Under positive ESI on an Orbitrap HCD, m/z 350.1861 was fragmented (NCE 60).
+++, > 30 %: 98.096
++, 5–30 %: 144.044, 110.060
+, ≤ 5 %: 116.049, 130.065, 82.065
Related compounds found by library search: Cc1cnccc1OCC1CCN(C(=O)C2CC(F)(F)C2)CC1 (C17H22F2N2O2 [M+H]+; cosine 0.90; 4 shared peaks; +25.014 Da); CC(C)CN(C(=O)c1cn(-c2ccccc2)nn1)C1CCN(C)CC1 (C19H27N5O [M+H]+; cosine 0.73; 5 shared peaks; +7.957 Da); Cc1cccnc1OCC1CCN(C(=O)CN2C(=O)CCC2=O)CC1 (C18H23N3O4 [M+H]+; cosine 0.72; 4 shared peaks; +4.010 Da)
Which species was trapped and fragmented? [M+H]+
Uncharged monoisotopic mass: 349.1790
Molecular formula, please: C21H23N3O2
What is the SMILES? Cc1cc(OCC2CCN(C(=O)c3cc4ccccc4[nH]3)CC2)ccn1
